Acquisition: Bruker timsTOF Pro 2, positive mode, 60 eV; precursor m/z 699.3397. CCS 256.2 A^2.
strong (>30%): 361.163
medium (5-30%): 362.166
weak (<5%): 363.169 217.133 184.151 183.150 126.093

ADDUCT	[2M+Na]+
FORMULA	C19H22N4O2
PRECURSOR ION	C38H44N8NaO4+
FRAGMENTS	361.163 C19H22N4NaO2+
SMILES	Cc1[nH]ncc1C(=O)N1CC(CCN2CCCC2=O)c2ccccc21
